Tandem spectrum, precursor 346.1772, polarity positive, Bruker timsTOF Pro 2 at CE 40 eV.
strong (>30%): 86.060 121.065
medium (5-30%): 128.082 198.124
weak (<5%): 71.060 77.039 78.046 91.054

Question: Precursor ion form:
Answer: [M+H]+
Question: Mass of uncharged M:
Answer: 345.1689
Question: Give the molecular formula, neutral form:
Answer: C18H23N3O4
Question: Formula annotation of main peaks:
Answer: 198.124 C9H16N3O2+; 128.082 C5H10N3O+; 121.065 C8H9O+; 86.060 C4H8NO+
Question: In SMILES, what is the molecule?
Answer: C(=O)(Cc1ccc(OC)cc1)N1CCOC(c2noc(C(C)C)n2)C1
